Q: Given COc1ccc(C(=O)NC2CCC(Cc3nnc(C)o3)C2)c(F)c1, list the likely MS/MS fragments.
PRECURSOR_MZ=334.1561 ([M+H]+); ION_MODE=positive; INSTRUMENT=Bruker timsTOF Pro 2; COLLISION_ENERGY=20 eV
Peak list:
STRONG, over 30%: 153.0353 [C8H6FO2+] 334.1567 [C17H21FN3O3+]. MEDIUM, 5 to 30%: 165.1029 209.0728. WEAK, up to 5%: 208.1087.
CCS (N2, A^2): 173.7
